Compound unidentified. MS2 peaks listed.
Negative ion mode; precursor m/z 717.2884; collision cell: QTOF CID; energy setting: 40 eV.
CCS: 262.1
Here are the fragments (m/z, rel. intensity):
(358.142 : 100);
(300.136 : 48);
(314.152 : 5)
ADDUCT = [2M-H]-
FORMULA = C18H21N3O5
SMILES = Cc1cc(C(=O)Nc2cccc(OCC(=O)O)c2)n(C2CCOCC2)n1
NAME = 2-{3-[3-methyl-1-(oxan-4-yl)-1H-pyrazole-5-amido]phenoxy}acetic acid
